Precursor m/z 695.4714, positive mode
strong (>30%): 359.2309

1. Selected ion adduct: [2M+Na]+
2. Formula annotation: C19H32N2O3
3. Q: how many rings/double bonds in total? 5
4. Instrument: Bruker timsTOF Pro 2
5. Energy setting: 60 eV
6. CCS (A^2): 265.9
